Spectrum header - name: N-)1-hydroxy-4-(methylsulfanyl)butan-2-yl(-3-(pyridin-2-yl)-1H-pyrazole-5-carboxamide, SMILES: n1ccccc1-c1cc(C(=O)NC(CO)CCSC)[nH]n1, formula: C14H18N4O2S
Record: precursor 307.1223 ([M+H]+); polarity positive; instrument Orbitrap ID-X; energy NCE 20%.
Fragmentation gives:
tall (above 30% of base peak) at m/z 289.1120 [C14H17N4OS+] / 307.1226 [C14H19N4O2S+] / 259.1189 [C13H15N4O2+].
medium (5-30%) at m/z 101.0418 [C5H9S+] / 190.0611 / 118.0683 [C5H12NS+] / 172.0506 [C9H6N3O+] / 241.1084 [C13H13N4O+].
short (below 5%) at m/z 70.0649 [C4H8N+] / 231.0878 [C11H11N4O2+].
